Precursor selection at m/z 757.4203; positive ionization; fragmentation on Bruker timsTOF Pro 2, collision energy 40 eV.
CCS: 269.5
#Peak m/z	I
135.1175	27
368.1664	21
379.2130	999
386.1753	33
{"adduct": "[2M+H]+", "neutral_mass": "378.2056", "formula": "C22H26N4O2", "groups": "nitrile; pyridine", "name": "5-{2-[3-(adamantan-1-yl)-1,2,4-oxadiazol-5-yl]ethyl}-4,6-dimethyl-2-oxo-1,2-dihydropyridine-3-carbonitrile", "smiles": "Cc1[nH]c(=O)c(C#N)c(C)c1CCc1nc(C23CC4CC(CC(C4)C2)C3)no1"}
